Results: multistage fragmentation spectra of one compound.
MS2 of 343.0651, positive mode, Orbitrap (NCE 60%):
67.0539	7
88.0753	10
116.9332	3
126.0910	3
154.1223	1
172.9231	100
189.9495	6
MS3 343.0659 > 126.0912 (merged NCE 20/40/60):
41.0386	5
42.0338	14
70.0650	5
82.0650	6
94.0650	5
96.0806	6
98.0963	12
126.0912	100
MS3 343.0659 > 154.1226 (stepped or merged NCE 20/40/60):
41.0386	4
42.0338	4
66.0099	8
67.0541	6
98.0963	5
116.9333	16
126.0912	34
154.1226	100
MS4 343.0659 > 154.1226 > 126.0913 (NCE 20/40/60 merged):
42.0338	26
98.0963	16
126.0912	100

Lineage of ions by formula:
C14H20BrN2O3+ -(C7H8BrNO2)-> C7H12NO+
C14H20BrN2O3+ -(C5H4BrNO2)-> C9H16NO+ -(C2H4)-> C7H12NO+
Question: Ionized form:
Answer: [M+H]+
Question: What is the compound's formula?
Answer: C14H19BrN2O3
Question: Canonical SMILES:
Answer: c1(C(=O)NCC2(N3CCOCC3)CCC2)ccc(Br)o1
